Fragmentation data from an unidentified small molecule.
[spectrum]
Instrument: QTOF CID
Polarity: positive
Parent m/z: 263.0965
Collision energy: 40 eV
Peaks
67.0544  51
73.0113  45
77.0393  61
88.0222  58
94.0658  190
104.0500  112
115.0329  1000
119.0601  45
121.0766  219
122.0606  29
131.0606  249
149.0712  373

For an [M+H]+ ion, the uncharged species has mass 263.0965 - 1.0073 = 262.0892 Da.
Filtering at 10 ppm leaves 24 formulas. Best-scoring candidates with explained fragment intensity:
C12H14N4OS +1.5 ppm, 100%
C9H15FN4O2S -2.9 ppm, 90%
C10H16FN2O3P +3.7 ppm, 86%
C10H19N2O2PS -4.8 ppm, 90%
Fragment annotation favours C12H14N4OS, with a +1.5 ppm error and RDBE of 8.
Consistent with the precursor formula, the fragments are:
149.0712 C8H9N2O+, loss of C4H6N2S
131.0606 C8H7N2+, loss of C4H8N2OS
121.0766 C7H9N2+, loss of C5H6N2OS
119.0601 C7H7N2+, loss of C5H8N2OS
115.0329 C4H7N2S+, loss of C8H8N2O
104.0500 C7H6N+, loss of C5H9N3OS
Substructures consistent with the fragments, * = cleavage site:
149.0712 *C(=O)c1cncnc1C(C)C
121.0766 *c1cncnc1C(C)C
119.0601 *c1cncnc1C(C)C
115.0329 *Nc1nc(C)cs1
Assigned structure c1sc(NC(=O)c2cncnc2C(C)C)nc1C; molecular formula C12H14N4OS.
